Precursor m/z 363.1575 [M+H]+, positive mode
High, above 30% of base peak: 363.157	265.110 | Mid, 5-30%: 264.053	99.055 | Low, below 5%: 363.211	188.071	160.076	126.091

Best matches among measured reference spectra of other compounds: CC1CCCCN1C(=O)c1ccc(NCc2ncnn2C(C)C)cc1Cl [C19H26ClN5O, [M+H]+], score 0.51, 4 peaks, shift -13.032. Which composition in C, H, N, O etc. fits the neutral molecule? C18H23ClN4O2. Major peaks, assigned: 265.110 C14H18ClN2O+; 264.053 C12H11ClN3O2+; 126.091 C7H12NO+; 99.055 C4H7N2O+. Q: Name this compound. 3-chloro-N-[(5-ethyl-1,3,4-oxadiazol-2-yl)methyl]-4-(2-methylpiperidine-1-carbonyl)aniline. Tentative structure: c1(CC)nnc(CNc2ccc(C(=O)N3CCCCC3C)c(Cl)c2)o1. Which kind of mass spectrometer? Orbitrap ID-X. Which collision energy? 20% (normalized).
